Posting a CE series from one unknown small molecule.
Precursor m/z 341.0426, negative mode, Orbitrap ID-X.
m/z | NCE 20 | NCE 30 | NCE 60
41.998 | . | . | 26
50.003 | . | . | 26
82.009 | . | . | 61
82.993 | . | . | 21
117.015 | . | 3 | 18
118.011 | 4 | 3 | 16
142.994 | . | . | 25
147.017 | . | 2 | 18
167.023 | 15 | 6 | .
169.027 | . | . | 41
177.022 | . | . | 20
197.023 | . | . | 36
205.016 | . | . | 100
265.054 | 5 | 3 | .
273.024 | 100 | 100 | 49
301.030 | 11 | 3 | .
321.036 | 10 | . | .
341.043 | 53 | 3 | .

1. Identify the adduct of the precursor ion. [M-H]-
2. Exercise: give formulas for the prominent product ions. 321.036 C11H9ClF3N4O2-, 301.030 C11H8ClF2N4O2-, 167.023 C5H3F4N2-, 147.017 C5H2F3N2-, 118.011 C4H2F2NO-, 50.003 C3N-, 41.998 CNO-
3. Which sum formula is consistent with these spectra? C11H11ClF4N4O2
4. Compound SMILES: Cc1c(Cl)c(C(=O)N2N=C(C(F)F)CC2(O)C(F)F)nn1C
